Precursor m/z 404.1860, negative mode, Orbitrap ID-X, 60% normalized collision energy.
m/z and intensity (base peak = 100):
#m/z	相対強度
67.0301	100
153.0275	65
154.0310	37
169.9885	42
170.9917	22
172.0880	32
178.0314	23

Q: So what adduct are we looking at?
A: [M+Cl]-
Q: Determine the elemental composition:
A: C20H27N5O2
Q: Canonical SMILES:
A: CC(CC(=O)NCc1cccnc1-n1ccnc1)NC(=O)C1CCCCC1
